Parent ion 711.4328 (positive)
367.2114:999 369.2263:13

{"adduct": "[2M+Na]+", "formula": "C19H28N4O2", "instrument": "Bruker timsTOF Pro 2", "collision_energy": "40 eV", "ccs": "278.7"}
